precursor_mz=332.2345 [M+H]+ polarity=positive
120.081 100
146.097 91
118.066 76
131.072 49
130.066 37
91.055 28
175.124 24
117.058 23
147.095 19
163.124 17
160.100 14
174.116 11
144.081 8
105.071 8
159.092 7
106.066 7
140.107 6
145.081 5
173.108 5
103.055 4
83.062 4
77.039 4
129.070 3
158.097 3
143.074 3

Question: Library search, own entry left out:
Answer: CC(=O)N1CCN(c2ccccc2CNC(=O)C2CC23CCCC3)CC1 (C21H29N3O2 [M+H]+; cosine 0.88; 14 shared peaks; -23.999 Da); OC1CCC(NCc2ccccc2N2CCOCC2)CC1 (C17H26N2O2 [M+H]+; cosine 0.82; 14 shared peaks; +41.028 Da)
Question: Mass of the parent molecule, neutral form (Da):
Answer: 331.2260
Question: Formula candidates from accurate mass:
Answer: C16H30FN3O3 (+0.3 ppm), C12H29N9S (+1.7 ppm), C19H29N3O2 (+3.8 ppm), C14H27F2N7 (-7.2 ppm); 13 CHNOPSFCl formulas within 10 ppm
Question: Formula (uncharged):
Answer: C19H29N3O2
Question: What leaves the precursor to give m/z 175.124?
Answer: C8H15NO2
Question: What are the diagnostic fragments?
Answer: 91.055 = benzyl/tropylium
Question: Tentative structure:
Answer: CCCC(=O)NCc1ccccc1N1CCN(C(=O)CCC)CC1
Question: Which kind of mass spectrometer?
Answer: Bruker timsTOF Pro 2
Question: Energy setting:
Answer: 60 eV
Question: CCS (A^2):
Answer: 184.3
